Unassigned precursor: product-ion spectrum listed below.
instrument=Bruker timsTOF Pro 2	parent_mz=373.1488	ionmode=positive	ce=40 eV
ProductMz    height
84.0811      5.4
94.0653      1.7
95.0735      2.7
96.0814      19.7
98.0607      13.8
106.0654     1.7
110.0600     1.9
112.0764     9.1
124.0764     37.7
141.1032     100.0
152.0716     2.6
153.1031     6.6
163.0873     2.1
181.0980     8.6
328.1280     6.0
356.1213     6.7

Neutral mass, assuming [M+H]+: 373.1488 - 1.0073 = 372.1415 Da.
Formula: C16H19F3N4O3, +1.6 ppm, RDBE 8 (one of 100 candidates at 10 ppm).
Peak-by-peak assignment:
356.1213 C16H17F3N3O3+, loss of ammonia (H3N)
328.1280 C15H17F3N3O2+, loss of formamide (or NH3 + CO) (CH3NO)
141.1032 C7H13N2O+, loss of C9H7F3N2O2
112.0764 C6H10NO+, loss of C10H10F3N3O2
98.0607 C5H8NO+, loss of C11H12F3N3O2
96.0814 C6H10N+, loss of C10H10F3N3O3
84.0811 C5H10N+, loss of C11H10F3N3O3; tetrahydropyridinium (piperidine type)
Annotation: NC(=O)C1CCN(CC(=O)NCC(=O)Nc2ccc(F)c(F)c2F)CC1, C16H19F3N4O3
